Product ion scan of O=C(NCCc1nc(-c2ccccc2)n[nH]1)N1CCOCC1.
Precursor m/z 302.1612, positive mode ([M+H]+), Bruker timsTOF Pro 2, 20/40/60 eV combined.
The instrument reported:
m/z | 相対強度
---: | ---:
70.0292 | 4
88.0762 | 10
104.0500 | 9
119.0609 | 5
159.0797 | 3
172.0876 | 46
215.0934 | 100
302.1618 | 4
CCS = 172.3
